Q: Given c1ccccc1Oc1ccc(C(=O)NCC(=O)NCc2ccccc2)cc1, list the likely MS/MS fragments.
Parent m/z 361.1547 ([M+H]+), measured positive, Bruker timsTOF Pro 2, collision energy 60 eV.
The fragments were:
MZ	Relative intensity
141.0704	1.00
115.0544	0.52
197.0603	0.47
91.0542	0.12
169.0647	0.06
168.0571	0.05
77.0383	0.04
121.0285	0.03
